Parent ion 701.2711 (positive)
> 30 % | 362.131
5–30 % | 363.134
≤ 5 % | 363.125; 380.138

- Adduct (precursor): [2M+Na]+
- So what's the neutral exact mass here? 339.1417
- Empirical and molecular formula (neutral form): C16H22FN3O2S
- Instrument: Bruker timsTOF Pro 2
- Energy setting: 20/40/60 eV combined
- Collision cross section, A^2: 263.9
